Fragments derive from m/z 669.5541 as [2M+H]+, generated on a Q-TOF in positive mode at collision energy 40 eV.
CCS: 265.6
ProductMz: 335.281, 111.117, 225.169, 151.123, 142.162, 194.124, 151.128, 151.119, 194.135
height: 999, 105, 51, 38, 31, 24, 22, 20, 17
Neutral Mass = 334.2733
Formula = C19H34N4O
Fragments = 335.281 C19H35N4O+, 225.169 C11H21N4O+, 151.123 C9H15N2+, 111.117 C8H15+
Smiles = Cc1nn(C)c(C)c1CC(C)NC(=O)N(C)C(C)C1CCCCC1
